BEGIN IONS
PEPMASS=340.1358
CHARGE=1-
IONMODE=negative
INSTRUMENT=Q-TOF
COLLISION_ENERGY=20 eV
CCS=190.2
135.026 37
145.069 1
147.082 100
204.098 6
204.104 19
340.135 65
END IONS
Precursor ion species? [M-H]-. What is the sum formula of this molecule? C20H20FNO3. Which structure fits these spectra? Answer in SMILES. Cc1ccc(CC(CO)CNC(=O)c2cc3cc(F)ccc3o2)cc1.
